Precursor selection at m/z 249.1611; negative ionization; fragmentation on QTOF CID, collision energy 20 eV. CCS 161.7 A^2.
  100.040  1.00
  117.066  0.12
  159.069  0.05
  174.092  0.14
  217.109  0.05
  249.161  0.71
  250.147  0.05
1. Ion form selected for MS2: [M-H]-
2. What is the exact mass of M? 250.1681
3. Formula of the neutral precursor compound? C14H22N2O2
4. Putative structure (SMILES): Cc1cccc(C)c1C(C)NC(=O)NCC(C)O
